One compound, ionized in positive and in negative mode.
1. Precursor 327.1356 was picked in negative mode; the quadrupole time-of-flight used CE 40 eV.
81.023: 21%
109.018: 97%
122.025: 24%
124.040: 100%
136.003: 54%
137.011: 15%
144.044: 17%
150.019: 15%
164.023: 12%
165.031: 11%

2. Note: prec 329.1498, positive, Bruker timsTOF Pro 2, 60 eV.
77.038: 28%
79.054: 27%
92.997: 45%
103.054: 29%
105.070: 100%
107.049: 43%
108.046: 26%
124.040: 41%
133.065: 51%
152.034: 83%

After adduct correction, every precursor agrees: 328.1429 from 327.1356 as [M-H]-; 328.1425 from 329.1498 as [M+H]+.
1. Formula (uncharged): C18H20N2O4
2. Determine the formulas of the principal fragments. from the [M-H]- precursor, 136.003 C6H2NO3-; 124.040 C6H6NO2-; 122.025 C6H4NO2-; 109.018 C5H3NO2-; 81.023 C4H3NO-
3. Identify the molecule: N-[(1R,2S)-2-(4-ethoxyphenyl)cyclopropyl]-4-methoxy-6-oxo-1,6-dihydropyridine-3-carboxamide
4. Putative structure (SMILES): CCOc1ccc(C2CC2NC(=O)c2c[nH]c(=O)cc2OC)cc1
